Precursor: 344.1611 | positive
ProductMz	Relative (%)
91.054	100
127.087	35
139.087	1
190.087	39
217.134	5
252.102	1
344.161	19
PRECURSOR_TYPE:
[M+H]+
Neutral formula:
C18H21N3O4
Q: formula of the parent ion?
C18H22N3O4+
Major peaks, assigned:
217.134 C13H17N2O+, 190.087 C11H12NO2+, 127.087 C6H11N2O+, 91.054 C7H7+
List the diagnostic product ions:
91.054 = benzyl/tropylium
SMILES:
Cc1cc(CN(C)C(=O)C2COCC(=O)N2Cc2ccccc2)no1
Instrument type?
Bruker timsTOF Pro 2
Collision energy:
20 eV
Collision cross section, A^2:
176.6
